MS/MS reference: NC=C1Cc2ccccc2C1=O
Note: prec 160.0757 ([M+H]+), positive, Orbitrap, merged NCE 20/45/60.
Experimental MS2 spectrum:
mzs = [80.0245,89.0384,91.0541,105.0334,115.0542,117.0573,117.0698,132.0808,133.0649,142.0653,143.0493,160.0759];
intensities = [0.117,0.024,0.079,0.025,0.817,0.036,0.024,0.024,0.022,0.085,0.048,1.000];
ion = ["","C7H5+","C7H7+","C7H5O+","C9H7+","C8H7N+","C9H9+","C9H10N+","","C10H8N+","C10H7O+","C10H10NO+"]
